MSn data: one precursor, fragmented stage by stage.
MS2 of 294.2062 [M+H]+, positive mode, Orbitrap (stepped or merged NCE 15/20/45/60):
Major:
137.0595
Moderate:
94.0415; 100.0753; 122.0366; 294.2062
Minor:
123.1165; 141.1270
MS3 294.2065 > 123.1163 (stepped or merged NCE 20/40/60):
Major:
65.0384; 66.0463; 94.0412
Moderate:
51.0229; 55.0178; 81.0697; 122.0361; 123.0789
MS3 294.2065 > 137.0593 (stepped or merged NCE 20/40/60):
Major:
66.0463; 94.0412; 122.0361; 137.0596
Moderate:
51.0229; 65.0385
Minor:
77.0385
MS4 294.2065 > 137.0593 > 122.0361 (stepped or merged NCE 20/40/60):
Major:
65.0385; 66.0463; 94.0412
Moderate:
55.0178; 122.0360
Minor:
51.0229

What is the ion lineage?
C17H28NO3+ -(C8H13NO3)-> C9H15+
C17H28NO3+ -(C9H19NO)-> C8H9O2+ -(CH3)-> C7H6O2+
Formula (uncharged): C17H27NO3
SMILES: CCCCCCCCC(=O)NCc1ccc(O)c(OC)c1
Identified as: Nonivamide
Reference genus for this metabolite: Capsicum
